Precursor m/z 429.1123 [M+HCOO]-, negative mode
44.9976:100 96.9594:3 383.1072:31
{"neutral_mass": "384.1144", "candidate_formulas": "C20H20N2O4S (-0.7 ppm), C11H19F6N4O2P (-2.3 ppm), C20H18ClFN4O (-3.2 ppm), C13H17F5N6S (-3.8 ppm); 81 CHNOPSFCl formulas within 5 ppm", "formula": "C20H20N2O4S", "rdbe": "12", "smiles": "S(=O)(=O)(c1ccc(C)cc1)N(C)c1ccc(C(=O)NCc2ccco2)cc1", "instrument": "Orbitrap ID-X", "collision_energy": "NCE 20%"}
